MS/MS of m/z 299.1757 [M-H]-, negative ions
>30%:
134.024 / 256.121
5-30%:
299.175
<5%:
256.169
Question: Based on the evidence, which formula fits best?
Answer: C18H24N2O2
Question: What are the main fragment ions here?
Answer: 256.121 C15H16N2O2-; 134.024 C7H4NO2-
Question: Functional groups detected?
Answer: amide, benzene ring
Question: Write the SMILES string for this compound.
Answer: CC(C)Oc1ccc(NC(=O)C(C(C)C)n2cccc2)cc1
Question: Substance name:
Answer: N-(4-isopropoxyphenyl)-3-methyl-2-(1H-pyrrol-1-yl)butanamide
Question: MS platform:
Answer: Orbitrap ID-X
Question: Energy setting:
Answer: NCE 30
